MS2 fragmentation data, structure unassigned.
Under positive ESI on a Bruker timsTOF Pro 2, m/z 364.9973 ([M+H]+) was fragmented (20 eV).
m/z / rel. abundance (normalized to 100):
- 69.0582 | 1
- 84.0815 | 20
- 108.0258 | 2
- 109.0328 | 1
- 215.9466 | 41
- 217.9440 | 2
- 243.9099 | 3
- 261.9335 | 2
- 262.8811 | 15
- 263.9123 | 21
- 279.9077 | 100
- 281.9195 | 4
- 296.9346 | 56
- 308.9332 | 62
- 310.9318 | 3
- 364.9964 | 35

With [M+H]+ as the ion type, we get M = 364.9973 - 1.0073 = 363.9900.
Elemental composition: C12H14BrFN2O3S, +2.1 ppm, RDBE 6.
Taking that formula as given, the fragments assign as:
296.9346 C7H7BrFN2O3S+, loss of C5H8
279.9077 C7H4BrFNO3S+, loss of C5H11N
263.9123 C7H4BrFNO2S+, loss of C5H11NO
262.8811 C7HBrFO3S+, loss of C5H14N2
215.9466 C7H4BrFNO+, loss of C5H11NO2S
84.0815 C5H10N+, loss of C7H5BrFNO3S
Matched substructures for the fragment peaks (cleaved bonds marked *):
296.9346 *NS(=O)(=O)c1cc(C(N)=O)c(F)cc1Br
279.9077 *S(=O)(=O)c1cc(C(N)=O)c(F)cc1Br
262.8811 *C(=O)c1cc(S(*)(=O)=O)c(Br)cc1F
215.9466 *c1cc(C(N)=O)c(F)cc1Br
Formula C12H14BrFN2O3S - structure CCC1CC1NS(=O)(=O)c1cc(C(N)=O)c(F)cc1Br.
